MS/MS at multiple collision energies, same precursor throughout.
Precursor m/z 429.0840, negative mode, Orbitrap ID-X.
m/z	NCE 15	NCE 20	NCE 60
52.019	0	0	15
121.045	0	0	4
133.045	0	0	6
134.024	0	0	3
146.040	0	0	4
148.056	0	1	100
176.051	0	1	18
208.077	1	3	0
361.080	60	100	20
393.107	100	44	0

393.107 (C19H16F3N2O4-) is most intense at low collision energy but is overtaken by 148.056 (C9H7FN-) at high collision energy.
- Which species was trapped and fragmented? [M+Cl]-
- Major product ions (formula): 393.107 C19H16F3N2O4-, 361.080 C18H12F3N2O3-, 148.056 C9H7FN-, 52.019 C3H2N-
- Candidate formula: C19H17F3N2O4
- Write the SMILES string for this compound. N1(C(=O)OC)CCc2ccc(F)cc2C1C(=O)Nc1cccc(OC(F)F)c1
